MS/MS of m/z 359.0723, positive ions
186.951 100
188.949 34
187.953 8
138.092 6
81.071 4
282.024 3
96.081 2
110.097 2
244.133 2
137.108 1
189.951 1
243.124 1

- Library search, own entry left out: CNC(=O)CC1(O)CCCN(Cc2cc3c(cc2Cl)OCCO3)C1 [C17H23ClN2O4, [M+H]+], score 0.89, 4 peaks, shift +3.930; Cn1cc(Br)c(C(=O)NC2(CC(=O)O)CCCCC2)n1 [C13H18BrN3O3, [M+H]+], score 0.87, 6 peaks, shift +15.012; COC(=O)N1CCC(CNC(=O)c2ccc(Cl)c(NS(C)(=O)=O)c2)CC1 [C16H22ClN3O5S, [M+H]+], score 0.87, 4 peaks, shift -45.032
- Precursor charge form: [M+H]+
- So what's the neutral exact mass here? 358.0641
- Formula: C13H19BrN4O3
- Fragmentation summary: 186.951 C5H4BrN2O+; 138.092 C8H12NO+; 81.071 C6H9+
- Structure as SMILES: CNC(=O)CC1(O)CCCN(C(=O)c2nn(C)cc2Br)C1
- Instrument: Bruker timsTOF Pro 2
- Energy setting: 40 eV
